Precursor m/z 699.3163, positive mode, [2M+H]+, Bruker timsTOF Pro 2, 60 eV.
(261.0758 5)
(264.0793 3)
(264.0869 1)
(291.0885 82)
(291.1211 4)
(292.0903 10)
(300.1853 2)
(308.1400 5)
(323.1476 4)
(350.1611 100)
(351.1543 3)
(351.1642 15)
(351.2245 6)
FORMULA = C19H19N5O2
PRECURSOR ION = C38H39N10O4+
SMILES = CCN(C)C(=O)c1cccc(C(=O)Nc2cccc(-n3cnnc3)c2)c1
